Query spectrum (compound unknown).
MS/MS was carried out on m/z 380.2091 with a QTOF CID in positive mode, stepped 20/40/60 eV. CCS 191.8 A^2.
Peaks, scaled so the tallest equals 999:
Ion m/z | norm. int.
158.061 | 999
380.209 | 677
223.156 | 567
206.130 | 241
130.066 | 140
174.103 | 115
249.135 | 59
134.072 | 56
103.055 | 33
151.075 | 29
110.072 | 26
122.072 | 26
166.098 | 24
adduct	[M+H]+
formula	C21H25N5O2
smiles	COC1CC(CNC(=O)c2c(C)[nH]c3ccccc23)N(c2cc(C)ncn2)C1
